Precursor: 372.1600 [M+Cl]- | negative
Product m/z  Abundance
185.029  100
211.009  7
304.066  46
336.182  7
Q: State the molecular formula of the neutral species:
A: C19H23N5O
Q: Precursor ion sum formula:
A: C19H23ClN5O-
Q: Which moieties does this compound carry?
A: amide; benzene ring; indole; piperidine
Q: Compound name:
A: 1-[2-(4-ETHYL-4H-1,2,4-TRIAZOL-3-YL)PIPERIDIN-1-YL]-2-(1H-INDOL-3-YL)ETHAN-1-ONE
Q: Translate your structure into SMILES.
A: c12ccccc1[nH]cc2CC(=O)N1CCCCC1c1nncn1CC
Q: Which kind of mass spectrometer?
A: Orbitrap ID-X
Q: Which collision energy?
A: NCE 20%
